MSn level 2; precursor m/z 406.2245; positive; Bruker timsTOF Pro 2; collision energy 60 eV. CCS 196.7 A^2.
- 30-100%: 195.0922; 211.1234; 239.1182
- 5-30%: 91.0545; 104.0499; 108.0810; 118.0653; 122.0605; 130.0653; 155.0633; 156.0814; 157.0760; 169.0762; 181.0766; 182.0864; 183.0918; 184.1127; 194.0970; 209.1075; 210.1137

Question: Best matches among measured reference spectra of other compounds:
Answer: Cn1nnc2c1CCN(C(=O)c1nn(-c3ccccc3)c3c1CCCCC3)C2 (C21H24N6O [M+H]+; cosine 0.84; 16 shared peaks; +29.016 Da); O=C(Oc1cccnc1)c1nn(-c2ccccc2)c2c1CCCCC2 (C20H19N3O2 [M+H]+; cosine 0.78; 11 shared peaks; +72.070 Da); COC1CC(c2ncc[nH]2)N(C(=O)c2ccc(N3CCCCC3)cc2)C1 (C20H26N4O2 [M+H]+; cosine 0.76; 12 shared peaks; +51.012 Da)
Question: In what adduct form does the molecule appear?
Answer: [M+H]+
Question: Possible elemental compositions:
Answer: C23H27N5O2 (+1.8 ppm), C17H34F3NO4S (+2.9 ppm), C17H32ClN5O4 (+7.3 ppm); 66 CHNOPSFCl formulas within 10 ppm
Question: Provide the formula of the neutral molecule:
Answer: C23H27N5O2
Question: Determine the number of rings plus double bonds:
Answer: 13
Question: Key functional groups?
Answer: amide, benzene ring, piperidine, pyrazole
Question: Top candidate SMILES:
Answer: Cc1noc(C2CCCN(C(=O)c3nn(-c4ccccc4)c4c3CCCCC4)C2)n1
